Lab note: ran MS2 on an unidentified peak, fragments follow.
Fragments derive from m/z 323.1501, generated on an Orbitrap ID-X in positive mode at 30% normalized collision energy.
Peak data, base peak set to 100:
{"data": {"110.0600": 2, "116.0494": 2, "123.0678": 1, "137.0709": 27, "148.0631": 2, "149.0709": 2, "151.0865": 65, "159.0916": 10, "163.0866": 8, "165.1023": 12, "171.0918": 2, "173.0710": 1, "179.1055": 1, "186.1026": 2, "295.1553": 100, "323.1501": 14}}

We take [M+H]+, so the intact neutral weighs 323.1501 - 1.0073 = 322.1428 Da.
Against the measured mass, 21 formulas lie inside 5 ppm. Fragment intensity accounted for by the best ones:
C18H18N4O2 -0.5 ppm, 100%
C9H20FN8O2P -0.8 ppm, 99%
C10H20ClFN8O -1.4 ppm, 90%
C10H22N6O4S +1.6 ppm, 88%
C15H19FN4O3 -4.0 ppm, 58%
Result: C18H18N4O2 explains the most MS/MS signal at -0.5 ppm, RDBE 12.
Major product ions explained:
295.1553 C17H19N4O+, loss of carbon monoxide (CO)
165.1023 C9H13N2O+, loss of C9H6N2O
163.0866 C9H11N2O+, loss of C9H8N2O
159.0916 C10H11N2+, loss of C8H8N2O2
151.0865 C8H11N2O+, loss of C10H8N2O
137.0709 C7H9N2O+, loss of C11H10N2O
Result: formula C18H18N4O2, SMILES COc1cc(N2CCN(Cc3cccc(C#N)c3)CC2=O)ccn1
Isomers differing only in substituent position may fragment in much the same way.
